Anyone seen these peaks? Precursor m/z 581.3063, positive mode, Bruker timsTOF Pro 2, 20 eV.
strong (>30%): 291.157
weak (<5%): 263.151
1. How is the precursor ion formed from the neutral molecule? [2M+H]+
2. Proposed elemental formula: C13H18N6O2
3. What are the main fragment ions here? 291.157 C13H19N6O2+
4. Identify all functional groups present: amide, pyrazole
5. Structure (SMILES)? Cn1nncc1CC(=O)NC1CCCC1Oc1cn[nH]c1
